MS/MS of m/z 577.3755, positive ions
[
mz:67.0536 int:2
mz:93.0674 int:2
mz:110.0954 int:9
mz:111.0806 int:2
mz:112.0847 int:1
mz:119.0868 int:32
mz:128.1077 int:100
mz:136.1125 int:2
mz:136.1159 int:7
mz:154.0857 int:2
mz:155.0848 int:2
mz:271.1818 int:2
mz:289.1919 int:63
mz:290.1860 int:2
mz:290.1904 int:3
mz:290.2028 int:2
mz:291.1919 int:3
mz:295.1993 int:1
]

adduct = [2M+H]+
formula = C17H24N2O2
precursor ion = C34H49N4O4+
groups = urea; benzene ring
smiles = CCc1ccccc1CNC(=O)NCC1CC2CCC1O2
instrument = Bruker timsTOF Pro 2
collision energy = 40 eV
ccs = 247.3
